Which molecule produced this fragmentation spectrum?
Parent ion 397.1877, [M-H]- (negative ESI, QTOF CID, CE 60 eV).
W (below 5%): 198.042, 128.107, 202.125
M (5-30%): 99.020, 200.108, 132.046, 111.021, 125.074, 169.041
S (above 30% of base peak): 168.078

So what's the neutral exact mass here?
398.1954
Assign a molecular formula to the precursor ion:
C21H25N4O4-
Write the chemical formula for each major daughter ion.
200.108 C13H14NO-, 168.078 C7H10N3O2-, 99.020 C3H3N2O2-
Propose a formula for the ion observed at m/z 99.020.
C3H3N2O2-
Q: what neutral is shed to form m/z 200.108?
C8H11N3O3
Molecular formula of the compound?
C21H26N4O4
Degree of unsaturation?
11
Does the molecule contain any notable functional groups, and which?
amide; lactam; imide; urea; benzene ring; piperidine
SMILES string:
CC(C)CC(C(=O)N1CCCC2(C1)NC(=O)NC2=O)N1Cc2ccccc2C1=O
